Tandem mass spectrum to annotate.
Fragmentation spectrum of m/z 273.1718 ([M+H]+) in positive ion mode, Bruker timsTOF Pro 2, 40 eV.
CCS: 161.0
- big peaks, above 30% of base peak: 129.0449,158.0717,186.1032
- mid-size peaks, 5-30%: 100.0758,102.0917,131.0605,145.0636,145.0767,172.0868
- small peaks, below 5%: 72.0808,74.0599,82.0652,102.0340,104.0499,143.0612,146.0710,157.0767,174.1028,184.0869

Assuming [M+H]+, what neutral mass results? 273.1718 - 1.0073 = 272.1645 Da.
The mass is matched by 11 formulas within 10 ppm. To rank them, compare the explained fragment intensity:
C15H20N4O +3.0 ppm, 95%
C10H20F4N4 +7.8 ppm, 21%
C13H25N2O2P -3.1 ppm, 15%
C12H21FN4O2 -1.2 ppm, 14%
C14H25ClN2O -3.7 ppm, 14%
Top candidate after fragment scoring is C15H20N4O at +3.0 ppm with RDBE 8.
What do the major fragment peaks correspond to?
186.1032 C11H12N3+, loss of C4H9NO
184.0869 C11H10N3+, loss of C4H11NO
172.0868 C10H10N3+, loss of C5H11NO
158.0717 C9H8N3+, loss of C6H13NO
131.0605 C8H7N2+, loss of C7H14N2O
129.0449 C8H5N2+, loss of C7H16N2O
102.0917 C5H12NO+, loss of C10H9N3
100.0758 C5H10NO+, loss of C10H11N3
74.0599 C3H8NO+, loss of C12H13N3
Proposed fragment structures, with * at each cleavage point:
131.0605 *c1cnc2ccccc2n1
129.0449 *c1cnc2ccccc2n1
Result: 2-[4-(quinoxalin-2-yl)-1,4-diazepan-1-yl]ethan-1-ol | C15H20N4O | OCCN1CCCN(c2cnc3ccccc3n2)CC1
